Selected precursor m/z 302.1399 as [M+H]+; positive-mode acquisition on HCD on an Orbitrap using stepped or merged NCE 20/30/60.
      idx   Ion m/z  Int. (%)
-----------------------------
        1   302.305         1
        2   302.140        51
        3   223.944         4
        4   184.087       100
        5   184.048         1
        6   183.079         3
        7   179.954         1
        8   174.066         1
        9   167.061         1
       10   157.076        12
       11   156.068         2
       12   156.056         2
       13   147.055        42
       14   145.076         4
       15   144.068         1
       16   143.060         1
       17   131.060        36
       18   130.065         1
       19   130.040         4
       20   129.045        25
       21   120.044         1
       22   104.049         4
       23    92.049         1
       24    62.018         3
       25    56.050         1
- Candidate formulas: C14H20FNO5 (+0.2 ppm), C18H15N5 (-0.4 ppm), C15H24FNS2 (-2.6 ppm), C8H21FN5O4P (+3.7 ppm), C15H16FN5O (-4.2 ppm); 16 CHNOPSFCl formulas within 5 ppm
- Write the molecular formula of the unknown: C18H15N5
- 2D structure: c1ccc2nc(N3CC(n4cnc5ccccc54)C3)cnc2c1
